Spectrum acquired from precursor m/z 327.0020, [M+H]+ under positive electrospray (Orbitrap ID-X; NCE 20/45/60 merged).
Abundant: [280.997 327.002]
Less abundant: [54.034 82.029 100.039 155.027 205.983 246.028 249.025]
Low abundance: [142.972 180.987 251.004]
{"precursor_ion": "C13H12ClN2O2S2+", "fragments": "280.997 C12H10ClN2S2+; 205.983 C10H5ClNS+; 155.027 C6H7N2OS+", "formula": "C13H11ClN2O2S2", "groups": "carboxylic acid, thioether, benzene ring, pyrimidine, aryl chloride", "smiles": "CSc1ncc(CC(=O)O)c(Sc2ccc(Cl)cc2)n1", "name": "[4-[(4-chlorophenyl)sulfanyl]-2-(methylsulfanyl)-5-pyrimidinyl]acetic acid"}
